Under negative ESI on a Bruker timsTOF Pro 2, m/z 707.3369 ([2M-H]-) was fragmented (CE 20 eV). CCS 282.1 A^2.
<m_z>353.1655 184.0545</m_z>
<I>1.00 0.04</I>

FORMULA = C16H26N4O3S
FRAGMENTS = 353.1655 C16H25N4O3S-; 184.0545 C7H10N3OS-
SMILES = O=C(NCC1(O)CCCCCC1)Nc1nnc(C2CCOCC2)s1
